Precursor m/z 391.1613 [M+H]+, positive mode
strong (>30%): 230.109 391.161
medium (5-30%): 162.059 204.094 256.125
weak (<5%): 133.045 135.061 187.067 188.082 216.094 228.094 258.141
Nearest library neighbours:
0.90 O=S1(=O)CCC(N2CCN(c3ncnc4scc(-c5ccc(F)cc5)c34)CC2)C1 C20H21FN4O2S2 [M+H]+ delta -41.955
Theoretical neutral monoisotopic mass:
390.1526
Possible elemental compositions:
C19H23FN4O2S (+3.7 ppm), C17H31N2O2PS2 (-6.2 ppm), C19H20F2N4O3 (+9.4 ppm), C17H22F4N4S (+10.0 ppm); 122 CHNOPSFCl formulas within 10 ppm
Which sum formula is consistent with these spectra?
C19H23FN4O2S
Structure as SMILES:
Cc1cnc(N2CCN(C3CCS(=O)(=O)C3)CC2)nc1-c1ccccc1F
MS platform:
Bruker timsTOF Pro 2
Energy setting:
20/40/60 eV combined
Collision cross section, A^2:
187.7
